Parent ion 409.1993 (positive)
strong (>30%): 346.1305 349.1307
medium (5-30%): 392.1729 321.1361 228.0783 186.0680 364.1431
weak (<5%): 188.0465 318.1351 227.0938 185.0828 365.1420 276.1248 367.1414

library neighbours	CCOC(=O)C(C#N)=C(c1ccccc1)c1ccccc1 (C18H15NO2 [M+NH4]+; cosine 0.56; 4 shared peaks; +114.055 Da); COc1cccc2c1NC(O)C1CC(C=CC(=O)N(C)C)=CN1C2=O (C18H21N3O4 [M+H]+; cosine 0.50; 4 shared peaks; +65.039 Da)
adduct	[M+H]+
neutral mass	408.1910
formula	C21H24N6O3
fragments	392.1729 C21H22N5O3+; 349.1307 C19H17N4O3+; 346.1305 C19H16N5O2+
smiles	CCNC(=O)c1cccc(NC(=O)CCc2c(C)nc3c(C(N)=O)cnn3c2C)c1
instrument	Bruker timsTOF Pro 2
collision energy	40 eV
ccs	184.5
